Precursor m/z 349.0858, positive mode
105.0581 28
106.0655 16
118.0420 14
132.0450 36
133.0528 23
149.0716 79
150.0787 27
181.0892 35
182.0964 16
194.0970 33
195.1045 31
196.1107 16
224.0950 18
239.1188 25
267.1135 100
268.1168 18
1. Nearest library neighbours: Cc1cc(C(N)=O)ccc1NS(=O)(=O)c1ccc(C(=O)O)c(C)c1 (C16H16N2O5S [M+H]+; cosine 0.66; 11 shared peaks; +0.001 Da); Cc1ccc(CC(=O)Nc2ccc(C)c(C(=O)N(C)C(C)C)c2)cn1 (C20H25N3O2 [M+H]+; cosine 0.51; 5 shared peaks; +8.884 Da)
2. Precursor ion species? [M+H]+
3. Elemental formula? C16H16N2O5S
4. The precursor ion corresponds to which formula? C16H17N2O5S+
5. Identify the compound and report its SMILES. Cc1cc(S(=O)(=O)N(C)c2ccc(C(N)=O)cc2)ccc1C(=O)O
6. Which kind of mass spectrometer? Bruker timsTOF Pro 2
7. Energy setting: 40 eV
8. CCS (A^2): 175.7
